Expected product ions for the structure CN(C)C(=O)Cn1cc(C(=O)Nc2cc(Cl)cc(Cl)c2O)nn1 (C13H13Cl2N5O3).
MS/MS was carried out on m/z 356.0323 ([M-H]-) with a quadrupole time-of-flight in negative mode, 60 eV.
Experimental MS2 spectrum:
m/z: 65.9993 | I: 36 / m/z: 108.0091 | I: 16 / m/z: 165.9699 | I: 41 / m/z: 174.9598 | I: 74 / m/z: 185.9513 | I: 73 /
m/z: 199.9527 | I: 6 / m/z: 199.9680 | I: 28 / m/z: 201.9460 | I: 100
Ion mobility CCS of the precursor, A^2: 185.3
